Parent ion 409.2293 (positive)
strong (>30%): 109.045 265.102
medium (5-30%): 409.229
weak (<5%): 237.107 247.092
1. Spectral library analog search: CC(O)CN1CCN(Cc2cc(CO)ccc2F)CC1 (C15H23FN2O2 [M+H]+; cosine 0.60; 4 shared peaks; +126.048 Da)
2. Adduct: [M+H]+
3. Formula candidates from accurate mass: C13H32F3N6O3P (-1.3 ppm), C25H29FN2O2 (+1.8 ppm), C19H31F3N2O4 (-3.8 ppm); 34 CHNOPSFCl formulas within 5 ppm
4. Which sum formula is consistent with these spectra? C25H29FN2O2
5. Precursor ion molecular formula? C25H30FN2O2+
6. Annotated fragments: 265.102 C18H14FO+; 109.045 C7H6F+
7. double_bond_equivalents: 12
8. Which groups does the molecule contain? secondary amine; tertiary amine; benzene ring; morpholine; aryl fluoride
9. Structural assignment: C(CCN1CCOCC1)NCc1c(OCc2ccc(F)cc2)ccc2ccccc12
10. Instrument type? Orbitrap ID-X
11. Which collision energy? merged NCE 20/30/60
